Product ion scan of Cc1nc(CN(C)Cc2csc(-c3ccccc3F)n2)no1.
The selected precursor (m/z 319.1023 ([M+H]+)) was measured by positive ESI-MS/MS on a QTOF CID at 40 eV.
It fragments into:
large (over 30%):
192.029
medium (5 to 30%):
122.041; 70.996
small (up to 5%):
165.018
